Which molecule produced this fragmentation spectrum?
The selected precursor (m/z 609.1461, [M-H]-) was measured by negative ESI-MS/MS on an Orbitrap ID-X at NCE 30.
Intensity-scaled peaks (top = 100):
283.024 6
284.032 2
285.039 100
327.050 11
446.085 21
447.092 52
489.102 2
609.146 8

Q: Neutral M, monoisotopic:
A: 610.1534
Q: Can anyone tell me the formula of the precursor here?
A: C27H29O16-
Q: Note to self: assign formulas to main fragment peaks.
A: 447.092 C21H19O11-; 446.085 C21H18O11-; 327.050 C17H11O7-; 285.039 C15H9O6-; 283.024 C15H7O6-
Q: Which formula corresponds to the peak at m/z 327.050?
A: C17H11O7-
Q: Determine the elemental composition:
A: C27H30O16
Q: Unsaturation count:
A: 13
Q: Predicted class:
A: Phenylpropanoids and polyketides / Flavonoids
Q: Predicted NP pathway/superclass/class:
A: Shikimates and Phenylpropanoids > Flavonoids > Flavonols
Q: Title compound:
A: Kaempferol 3,7-diglucoside
Q: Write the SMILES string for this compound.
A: O=c1c(OC2OC(CO)C(O)C(O)C2O)c(-c2ccc(O)cc2)oc2cc(OC3OC(CO)C(O)C(O)C3O)cc(O)c12
